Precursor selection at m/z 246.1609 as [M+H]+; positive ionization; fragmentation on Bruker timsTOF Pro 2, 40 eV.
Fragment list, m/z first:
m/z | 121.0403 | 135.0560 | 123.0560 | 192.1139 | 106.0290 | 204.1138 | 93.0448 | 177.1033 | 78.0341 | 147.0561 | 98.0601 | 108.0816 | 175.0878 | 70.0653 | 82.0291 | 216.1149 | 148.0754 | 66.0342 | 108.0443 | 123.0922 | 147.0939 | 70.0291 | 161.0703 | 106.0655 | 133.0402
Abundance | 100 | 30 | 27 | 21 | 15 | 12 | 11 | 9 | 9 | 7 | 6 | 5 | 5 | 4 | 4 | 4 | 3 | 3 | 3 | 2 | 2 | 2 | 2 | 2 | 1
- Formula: C14H19N3O
- Structure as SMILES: O=C(c1ccc(NCC2CC2)nc1)N1CCCC1
